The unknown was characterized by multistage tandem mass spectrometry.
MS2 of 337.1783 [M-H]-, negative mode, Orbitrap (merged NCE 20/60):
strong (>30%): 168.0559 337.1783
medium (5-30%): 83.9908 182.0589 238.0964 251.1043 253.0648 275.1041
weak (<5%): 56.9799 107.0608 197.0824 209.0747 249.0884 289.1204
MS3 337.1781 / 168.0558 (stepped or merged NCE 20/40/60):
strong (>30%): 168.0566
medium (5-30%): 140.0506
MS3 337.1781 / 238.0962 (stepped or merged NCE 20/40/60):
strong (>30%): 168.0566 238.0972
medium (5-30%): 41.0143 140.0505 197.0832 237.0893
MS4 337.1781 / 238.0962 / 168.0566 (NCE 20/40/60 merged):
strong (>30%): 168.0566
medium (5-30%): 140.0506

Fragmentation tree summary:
C18H21N6O-, minus C6H11O gives C12H10N6-
FORMULA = C18H22N6O
SMILES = COC1CCN(c2nnc(-c3cc(-c4ccccc4)n[nH]3)n2C)CC1
